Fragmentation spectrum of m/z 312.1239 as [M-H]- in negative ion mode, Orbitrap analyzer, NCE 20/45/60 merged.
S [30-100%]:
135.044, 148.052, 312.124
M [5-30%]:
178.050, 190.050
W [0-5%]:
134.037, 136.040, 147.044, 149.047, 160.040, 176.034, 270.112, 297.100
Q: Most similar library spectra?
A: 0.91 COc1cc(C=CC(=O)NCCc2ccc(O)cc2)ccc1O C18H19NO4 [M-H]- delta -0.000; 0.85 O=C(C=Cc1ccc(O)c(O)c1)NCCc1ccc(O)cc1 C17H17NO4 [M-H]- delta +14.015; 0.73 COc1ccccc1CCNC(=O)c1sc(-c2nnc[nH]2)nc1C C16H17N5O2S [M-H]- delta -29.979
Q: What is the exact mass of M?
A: 313.1314
Q: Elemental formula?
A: C18H19NO4
Q: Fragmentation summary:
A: 178.050 C9H8NO3-; 148.052 C9H8O2-; 135.044 C8H7O2-
Q: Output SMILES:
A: COc1ccc(CCNC(=O)C=Cc2ccc(O)c(O)c2)cc1
Q: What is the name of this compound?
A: N-Caffeoyl O-methyltyramine
